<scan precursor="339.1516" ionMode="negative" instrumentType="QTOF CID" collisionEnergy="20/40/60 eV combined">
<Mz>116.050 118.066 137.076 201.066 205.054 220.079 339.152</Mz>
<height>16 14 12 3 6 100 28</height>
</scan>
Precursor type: [M-H]-. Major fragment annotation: 220.079 C12H11FNO2-, 118.066 C8H8N-, 116.050 C8H6N-. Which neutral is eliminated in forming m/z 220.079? C8H9N. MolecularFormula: C20H21FN2O2. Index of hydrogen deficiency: 11. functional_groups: amide; benzene ring; aryl fluoride. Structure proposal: CC(C)(C(=O)NCC(=O)N1CCc2ccccc21)c1cccc(F)c1. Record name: N-[2-(2,3-dihydro-1H-indol-1-yl)-2-oxoethyl]-2-(3-fluorophenyl)-2-methylpropanamide.
